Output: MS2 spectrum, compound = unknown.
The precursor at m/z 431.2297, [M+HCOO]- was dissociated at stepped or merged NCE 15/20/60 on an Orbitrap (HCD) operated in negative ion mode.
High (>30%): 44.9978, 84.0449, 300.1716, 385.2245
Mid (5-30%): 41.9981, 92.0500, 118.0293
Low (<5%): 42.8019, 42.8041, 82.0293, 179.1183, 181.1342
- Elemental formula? C21H30N4O3
- What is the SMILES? CN(CC1CCN(C(=O)Nc2ccccc2)CC1)C(=O)CCN1CCCC1=O
